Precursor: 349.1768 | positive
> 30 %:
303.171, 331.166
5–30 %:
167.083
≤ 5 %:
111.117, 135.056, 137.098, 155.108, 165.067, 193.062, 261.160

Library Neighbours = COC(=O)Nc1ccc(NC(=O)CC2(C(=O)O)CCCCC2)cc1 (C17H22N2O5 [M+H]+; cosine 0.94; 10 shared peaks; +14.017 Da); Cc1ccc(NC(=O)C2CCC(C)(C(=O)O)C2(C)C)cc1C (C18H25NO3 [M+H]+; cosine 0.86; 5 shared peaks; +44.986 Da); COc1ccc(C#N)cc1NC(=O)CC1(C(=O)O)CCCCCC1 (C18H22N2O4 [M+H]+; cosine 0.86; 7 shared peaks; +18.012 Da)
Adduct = [M+H]+
Formula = C18H24N2O5
Precursor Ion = C18H25N2O5+
Smiles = COC(=O)Nc1ccc(NC(=O)CC2(C(=O)O)CCCCCC2)cc1
Instrument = Bruker timsTOF Pro 2
Collision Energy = 20 eV
Ccs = 269.9
